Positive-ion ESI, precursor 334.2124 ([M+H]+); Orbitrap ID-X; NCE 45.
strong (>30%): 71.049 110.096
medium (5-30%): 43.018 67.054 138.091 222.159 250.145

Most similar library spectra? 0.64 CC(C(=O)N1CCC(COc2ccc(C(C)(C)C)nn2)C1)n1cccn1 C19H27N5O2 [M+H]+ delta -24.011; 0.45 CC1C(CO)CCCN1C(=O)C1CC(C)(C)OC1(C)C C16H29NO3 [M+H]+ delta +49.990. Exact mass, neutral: 333.2052. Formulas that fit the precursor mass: C18H27N3O3 (-0.4 ppm), C13H27F4N3O2 (+3.6 ppm), C15H28FN3O4 (-3.8 ppm), C11H24FN9O2 (+4.3 ppm), C18H30ClF2N (+4.9 ppm); 9 CHNOPSFCl formulas within 5 ppm. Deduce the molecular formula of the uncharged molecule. C18H27N3O3. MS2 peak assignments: 222.159 C12H20N3O+, 138.091 C8H12NO+, 110.096 C7H12N+, 71.049 C4H7O+, 67.054 C5H7+, 43.018 C2H3O+. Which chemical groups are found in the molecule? carboxylic acid; tertiary amine; pyrrolidine. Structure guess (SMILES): CC(C)c1noc(C23CCCC2CN(CC2(CC(=O)O)CC2)C3)n1.
